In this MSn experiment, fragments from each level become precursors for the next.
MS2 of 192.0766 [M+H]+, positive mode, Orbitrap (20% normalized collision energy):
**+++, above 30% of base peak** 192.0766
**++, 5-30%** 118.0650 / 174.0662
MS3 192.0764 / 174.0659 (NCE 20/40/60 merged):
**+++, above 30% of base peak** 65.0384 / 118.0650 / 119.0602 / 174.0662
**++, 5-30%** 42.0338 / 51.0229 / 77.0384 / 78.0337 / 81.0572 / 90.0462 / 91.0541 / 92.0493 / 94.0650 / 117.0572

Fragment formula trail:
C9H10N3O2+, minus H2O gives C9H8N3O+
What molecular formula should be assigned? C9H9N3O2
Propose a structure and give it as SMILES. Cn1ccc(-c2cc(C(=O)O)[nH]n2)c1
